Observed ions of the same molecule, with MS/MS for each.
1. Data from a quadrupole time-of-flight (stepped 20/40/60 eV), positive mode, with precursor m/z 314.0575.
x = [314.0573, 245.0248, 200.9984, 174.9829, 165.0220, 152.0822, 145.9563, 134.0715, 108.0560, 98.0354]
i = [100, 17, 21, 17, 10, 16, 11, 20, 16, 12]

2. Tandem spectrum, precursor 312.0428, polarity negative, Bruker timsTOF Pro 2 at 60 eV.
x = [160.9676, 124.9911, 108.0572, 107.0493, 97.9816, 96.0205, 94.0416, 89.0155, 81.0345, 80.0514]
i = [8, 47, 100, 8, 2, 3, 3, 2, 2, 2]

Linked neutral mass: 313.0502 from 314.0575 as [M+H]+; 313.0501 from 312.0428 as [M-H]-
Question: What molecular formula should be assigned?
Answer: C12H13Cl2N5O
Question: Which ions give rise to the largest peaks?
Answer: from the [M+H]+ precursor, 245.0248 C10H11Cl2N2O+; 200.9984 C8H7Cl2N2+; 174.9829 C6H5Cl2N2+; 152.0822 C7H10N3O+; 134.0715 C7H8N3+
Question: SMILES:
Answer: Clc1cnc(NCC2CCC(c3ncn[nH]3)O2)c(Cl)c1
